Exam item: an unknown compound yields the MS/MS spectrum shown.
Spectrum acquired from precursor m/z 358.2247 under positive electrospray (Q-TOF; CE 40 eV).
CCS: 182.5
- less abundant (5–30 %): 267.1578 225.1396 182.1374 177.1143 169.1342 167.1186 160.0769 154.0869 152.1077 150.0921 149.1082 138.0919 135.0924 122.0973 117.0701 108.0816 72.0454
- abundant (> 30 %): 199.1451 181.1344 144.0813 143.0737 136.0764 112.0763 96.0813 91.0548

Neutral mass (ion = [M+H]+): 358.2247 - 1.0073 = 357.2174 Da.
Entry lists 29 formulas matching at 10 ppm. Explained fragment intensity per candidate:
C16H28FN5O3 -0.5 ppm, 90%
C17H32N3O3P -2.0 ppm, 87%
C19H27N5O2 +2.7 ppm, 97%
C16H31N5O2S -6.8 ppm, 85%
Going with C19H27N5O2 here - most fragments fit it, +2.7 ppm off, RDBE 9.
Product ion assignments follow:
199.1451 C10H19N2O2+, loss of C9H9N3
181.1344 C10H17N2O+, loss of C9H11N3O
136.0764 C8H10NO+, loss of C11H18N4O
96.0813 C6H10N+, loss of C13H18N4O2
91.0548 C7H7+, loss of C12H21N5O2; benzyl/tropylium
Which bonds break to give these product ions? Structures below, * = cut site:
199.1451 *CN1CCCC(O)(CC(=O)N(C)C)C1
181.1344 *CN1CCCC(*)(CC(=O)N(C)C)C1
91.0548 *Cc1ccccc1
The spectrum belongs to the C19H27N5O2 compound CN(C)C(=O)CC1(O)CCCN(Cc2cnnn2Cc2ccccc2)C1.
